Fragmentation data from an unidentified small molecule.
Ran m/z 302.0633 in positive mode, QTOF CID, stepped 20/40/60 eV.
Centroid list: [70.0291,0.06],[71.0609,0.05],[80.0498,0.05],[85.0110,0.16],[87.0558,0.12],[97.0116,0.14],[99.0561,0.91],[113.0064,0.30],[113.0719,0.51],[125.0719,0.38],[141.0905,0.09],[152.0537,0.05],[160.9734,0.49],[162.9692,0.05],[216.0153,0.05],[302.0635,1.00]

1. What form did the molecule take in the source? [M+H]+
2. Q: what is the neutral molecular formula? C11H15N3O3S2
3. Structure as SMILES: Cc1ccc(S(=O)(=O)N2CC(N3CCNC3=O)C2)s1
